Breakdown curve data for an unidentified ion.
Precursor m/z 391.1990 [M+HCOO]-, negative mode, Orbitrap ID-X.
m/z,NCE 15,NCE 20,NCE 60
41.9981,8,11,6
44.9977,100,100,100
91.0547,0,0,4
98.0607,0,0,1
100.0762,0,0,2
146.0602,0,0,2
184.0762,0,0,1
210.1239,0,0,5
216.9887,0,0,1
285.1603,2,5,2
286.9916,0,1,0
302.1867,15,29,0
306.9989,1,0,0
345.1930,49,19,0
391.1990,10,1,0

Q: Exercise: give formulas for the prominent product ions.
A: 345.1930 C18H25N4O3-; 302.1867 C17H24N3O2-; 41.9981 CNO-
Q: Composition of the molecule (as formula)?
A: C18H26N4O3
Q: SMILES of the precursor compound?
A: C1CCC2COC(CNC(=O)C(Cc3ccccc3)NC(N)=O)CN12
